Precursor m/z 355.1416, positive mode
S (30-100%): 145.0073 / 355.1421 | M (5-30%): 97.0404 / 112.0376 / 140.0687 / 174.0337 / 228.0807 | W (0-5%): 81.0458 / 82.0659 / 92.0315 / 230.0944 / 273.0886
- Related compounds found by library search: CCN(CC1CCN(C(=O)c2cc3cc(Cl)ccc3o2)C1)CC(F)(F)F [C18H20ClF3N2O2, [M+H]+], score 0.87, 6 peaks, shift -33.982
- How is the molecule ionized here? [M+H]+
- Best-fit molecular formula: C13H21F3N4O2S
- In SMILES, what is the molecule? CCN(CC1CCN(S(=O)(=O)c2cnn(C)c2)C1)CC(F)(F)F
- MS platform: Bruker timsTOF Pro 2
- Collision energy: stepped 20/40/60 eV
- Collision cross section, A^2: 173.0
